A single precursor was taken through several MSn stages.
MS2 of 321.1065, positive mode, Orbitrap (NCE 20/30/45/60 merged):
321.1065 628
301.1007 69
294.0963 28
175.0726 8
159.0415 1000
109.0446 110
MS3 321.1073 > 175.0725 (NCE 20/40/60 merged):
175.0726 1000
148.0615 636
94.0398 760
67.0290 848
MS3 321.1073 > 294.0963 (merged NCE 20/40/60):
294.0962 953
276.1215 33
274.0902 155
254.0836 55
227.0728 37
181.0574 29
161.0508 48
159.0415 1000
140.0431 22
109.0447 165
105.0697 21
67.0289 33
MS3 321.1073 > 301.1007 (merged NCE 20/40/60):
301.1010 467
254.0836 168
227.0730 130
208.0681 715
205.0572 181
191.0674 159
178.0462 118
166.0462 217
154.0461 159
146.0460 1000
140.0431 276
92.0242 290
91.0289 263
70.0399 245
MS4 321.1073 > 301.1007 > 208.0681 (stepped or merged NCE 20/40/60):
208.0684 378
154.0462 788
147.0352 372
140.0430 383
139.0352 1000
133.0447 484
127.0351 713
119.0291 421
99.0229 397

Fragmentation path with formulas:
C14H12F3N6+ -(C7H5F3)-> C7H7N6+
C14H12F3N6+ -(CHN)-> C13H11F3N5+
C14H12F3N6+ -(FH)-> C14H11F2N6+
Q: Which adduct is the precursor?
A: [M+H]+
Q: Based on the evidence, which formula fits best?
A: C14H11F3N6
Q: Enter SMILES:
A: FC(F)(F)c1cccc(CNc2cc(-n3cncn3)ncn2)c1
Q: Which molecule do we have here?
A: 6-(1H-1,2,4-triazol-1-yl)-N-{[3-(trifluoromethyl)phenyl]methyl}pyrimidin-4-amine
